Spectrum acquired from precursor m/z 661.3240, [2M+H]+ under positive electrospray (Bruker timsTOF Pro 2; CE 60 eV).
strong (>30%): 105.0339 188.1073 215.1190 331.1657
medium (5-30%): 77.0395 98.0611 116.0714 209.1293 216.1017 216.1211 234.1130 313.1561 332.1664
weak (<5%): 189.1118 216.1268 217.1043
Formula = C18H22N2O4
Fragments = 331.1657 C18H23N2O4+, 313.1561 C18H21N2O3+, 216.1017 C13H14NO2+, 215.1190 C13H15N2O+, 209.1293 C11H17N2O2+, 188.1073 C12H14NO+, 105.0339 C7H5O+, 98.0611 C5H8NO+
Smiles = C(=O)(O)C1(CNC(=O)C2CCN(C(=O)c3ccccc3)CC2)CC1
Name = 1-{[(1-benzoylpiperidin-4-yl)formamido]methyl}cyclopropane-1-carboxylic acid
